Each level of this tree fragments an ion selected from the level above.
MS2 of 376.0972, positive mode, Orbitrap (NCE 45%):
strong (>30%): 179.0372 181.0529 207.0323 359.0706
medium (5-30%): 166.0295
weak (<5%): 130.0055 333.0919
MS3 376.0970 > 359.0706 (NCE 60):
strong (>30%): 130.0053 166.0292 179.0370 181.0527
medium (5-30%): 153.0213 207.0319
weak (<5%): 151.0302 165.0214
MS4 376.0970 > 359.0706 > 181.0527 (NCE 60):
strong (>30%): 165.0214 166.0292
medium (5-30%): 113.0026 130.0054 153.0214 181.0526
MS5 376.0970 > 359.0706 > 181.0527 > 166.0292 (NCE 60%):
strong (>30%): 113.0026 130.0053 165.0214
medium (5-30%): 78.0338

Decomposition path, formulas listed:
C17H16ClFN5O2+ -(H3N)-> C17H13ClFN4O2+ -(C8H3FN2O2)-> C9H10ClN2+ -(CH3)-> C8H7ClN2+
adduct: [M+H]+
formula: C17H15ClFN5O2
smiles: CCc1nc2ccc(Cl)cn2c1C(=O)Nc1ccc(F)c(NC(N)=O)c1
